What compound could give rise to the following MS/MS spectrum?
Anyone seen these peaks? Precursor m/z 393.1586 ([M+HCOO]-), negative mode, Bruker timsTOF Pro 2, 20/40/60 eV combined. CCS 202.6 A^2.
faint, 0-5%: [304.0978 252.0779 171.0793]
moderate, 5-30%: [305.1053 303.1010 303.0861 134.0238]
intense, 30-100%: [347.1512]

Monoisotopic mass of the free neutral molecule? 348.1586. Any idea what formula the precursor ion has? C21H21N4O4-. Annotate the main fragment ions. 347.1512 C20H19N4O2-, 305.1053 C17H13N4O2-, 303.0861 C17H11N4O2-, 134.0238 C7H4NO2-. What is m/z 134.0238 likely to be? C7H4NO2-. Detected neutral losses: CH2O2 (formic acid from the adduct) to 347.1512, C4H8O2 (C4H8O2) to 305.1053. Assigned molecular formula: C20H20N4O2. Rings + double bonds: 13. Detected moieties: amide; aniline nitrogen; benzene ring; pyrimidine. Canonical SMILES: CC(C)Oc1cccc(NC(=O)c2cccc(Nc3ncccn3)c2)c1.
